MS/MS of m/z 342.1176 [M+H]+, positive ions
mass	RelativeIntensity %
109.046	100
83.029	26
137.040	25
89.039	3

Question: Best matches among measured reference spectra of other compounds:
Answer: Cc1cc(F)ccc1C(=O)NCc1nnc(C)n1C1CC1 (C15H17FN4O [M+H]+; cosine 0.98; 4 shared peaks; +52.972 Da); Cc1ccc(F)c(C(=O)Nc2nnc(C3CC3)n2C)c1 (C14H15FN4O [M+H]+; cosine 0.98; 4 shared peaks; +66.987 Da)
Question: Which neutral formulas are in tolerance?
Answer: C10H20ClN5O6 (+0.3 ppm), C16H20FNO4S (+1.8 ppm), C9H20F4N3O4P (-7.1 ppm), C12H13F6N5 (+8.2 ppm), C13H16FN5O5 (-9.4 ppm); 66 CHNOPSFCl formulas within 10 ppm
Question: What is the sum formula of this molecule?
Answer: C16H20FNO4S
Question: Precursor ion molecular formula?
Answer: C16H21FNO4S+
Question: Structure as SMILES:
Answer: O=C(CS(=O)Cc1cc(F)cc2c1OCOC2)NC1CCCC1
Question: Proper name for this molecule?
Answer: N-cyclopentyl-2-[(6-fluoro-2,4-dihydro-1,3-benzodioxin-8-yl)methanesulfinyl]acetamide
Question: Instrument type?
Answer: Bruker timsTOF Pro 2
Question: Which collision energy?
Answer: 60 eV
Question: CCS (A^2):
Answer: 170.9
